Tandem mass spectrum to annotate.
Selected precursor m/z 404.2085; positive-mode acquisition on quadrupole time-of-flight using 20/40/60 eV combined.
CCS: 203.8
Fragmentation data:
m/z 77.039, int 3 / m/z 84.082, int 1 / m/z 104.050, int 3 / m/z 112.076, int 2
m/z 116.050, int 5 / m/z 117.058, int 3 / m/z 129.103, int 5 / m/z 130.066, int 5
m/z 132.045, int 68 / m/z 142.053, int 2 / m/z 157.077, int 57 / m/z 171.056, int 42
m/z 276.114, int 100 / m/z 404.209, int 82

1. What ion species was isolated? [M+H]+
2. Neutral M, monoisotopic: 403.2008
3. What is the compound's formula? C23H25N5O2
4. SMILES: NC(=O)C1CCCN(Cc2ccccc2NC(=O)c2ccn(-c3ccccc3)n2)C1
5. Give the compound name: 1-{[2-(1-phenyl-1H-pyrazole-3-amido)phenyl]methyl}piperidine-3-carboxamide
